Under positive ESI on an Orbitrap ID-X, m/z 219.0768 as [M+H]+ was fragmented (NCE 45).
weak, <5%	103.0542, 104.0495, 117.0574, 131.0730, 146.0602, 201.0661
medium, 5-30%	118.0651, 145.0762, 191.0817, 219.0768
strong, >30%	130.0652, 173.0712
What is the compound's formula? C11H10N2O3. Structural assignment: Cc1c[nH]c(=O)n1-c1cccc(C(=O)O)c1. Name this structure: 3-(5-methyl-2-oxo-2,3-dihydro-1H-imidazol-1-yl)benzoic acid.
